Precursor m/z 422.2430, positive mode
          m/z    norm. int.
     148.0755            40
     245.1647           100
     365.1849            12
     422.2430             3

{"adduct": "[M+H]+", "neutral_mass": "421.2365", "candidate_formulas": "C17H32F5N3O3 (-1.6 ppm), C25H31N3O3 (-1.9 ppm), C18H36F4NO3P (-2.8 ppm); 35 CHNOPSFCl formulas within 5 ppm", "formula": "C25H31N3O3", "smiles": "CN(C)c1ccc(C(=O)N2CCCC(COc3ccc(C(=O)NC4CC4)cc3)C2)cc1", "name": "N-CYCLOPROPYL-4-({1-[4-(DIMETHYLAMINO)BENZOYL]PIPERIDIN-3-YL}METHOXY)BENZAMIDE", "instrument": "Orbitrap ID-X", "collision_energy": "30% (normalized)"}
